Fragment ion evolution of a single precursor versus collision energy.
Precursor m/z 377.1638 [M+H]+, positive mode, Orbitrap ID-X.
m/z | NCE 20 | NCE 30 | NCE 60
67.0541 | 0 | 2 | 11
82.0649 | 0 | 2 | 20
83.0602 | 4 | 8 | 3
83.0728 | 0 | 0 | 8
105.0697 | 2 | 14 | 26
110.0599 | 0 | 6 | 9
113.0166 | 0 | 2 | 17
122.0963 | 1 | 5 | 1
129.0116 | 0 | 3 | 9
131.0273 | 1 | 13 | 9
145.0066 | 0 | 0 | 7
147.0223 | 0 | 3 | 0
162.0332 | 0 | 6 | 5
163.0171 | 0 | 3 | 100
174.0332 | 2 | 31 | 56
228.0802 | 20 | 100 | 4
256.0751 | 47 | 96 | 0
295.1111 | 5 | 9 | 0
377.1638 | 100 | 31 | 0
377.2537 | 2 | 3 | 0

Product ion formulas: 256.0751 C10H14N3O3S+, 228.0802 C9H14N3O2S+, 174.0332 C5H8N3O2S+, 105.0697 C8H9+, 82.0649 C5H8N+, 67.0541 C5H7+
Predicted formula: C18H24N4O3S
Propose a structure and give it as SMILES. Cn1cnc(S(=O)(=O)N2CCC(C(=O)NCCc3ccccc3)CC2)c1
